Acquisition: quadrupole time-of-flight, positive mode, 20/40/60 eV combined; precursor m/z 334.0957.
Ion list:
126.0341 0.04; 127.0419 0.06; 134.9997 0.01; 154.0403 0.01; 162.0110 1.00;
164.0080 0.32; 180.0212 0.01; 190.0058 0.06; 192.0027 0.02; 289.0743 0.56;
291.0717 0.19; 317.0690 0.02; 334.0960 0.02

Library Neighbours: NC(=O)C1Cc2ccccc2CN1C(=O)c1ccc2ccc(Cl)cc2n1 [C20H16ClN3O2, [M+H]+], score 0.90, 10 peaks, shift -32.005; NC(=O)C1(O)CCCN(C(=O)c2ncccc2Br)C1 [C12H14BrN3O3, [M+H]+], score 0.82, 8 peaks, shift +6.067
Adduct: [M+H]+
Formula: C16H16ClN3O3
Groups: amide, methoxy, benzene ring, pyridine, pyrrolidine, aryl chloride
Smiles: COC1CC(C(N)=O)N(C(=O)c2ccc3ccc(Cl)cc3n2)C1
Name: (2S,4S)-1-(7-chloroquinoline-2-carbonyl)-4-methoxypyrrolidine-2-carboxamide
